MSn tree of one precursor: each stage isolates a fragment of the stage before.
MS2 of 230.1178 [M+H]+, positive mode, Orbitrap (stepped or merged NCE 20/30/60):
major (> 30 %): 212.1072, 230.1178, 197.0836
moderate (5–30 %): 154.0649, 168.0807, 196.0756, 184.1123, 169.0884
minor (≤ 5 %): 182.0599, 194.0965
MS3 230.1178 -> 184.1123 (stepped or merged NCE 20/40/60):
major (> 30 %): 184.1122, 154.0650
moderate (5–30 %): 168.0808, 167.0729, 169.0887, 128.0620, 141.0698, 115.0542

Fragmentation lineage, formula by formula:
C14H16NO2+ -(CH2O2)-> C13H14N+
Identify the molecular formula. C14H15NO2
Which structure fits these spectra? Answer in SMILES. O=C(O)c1cc(C)ccc1-n1c(C)ccc1C
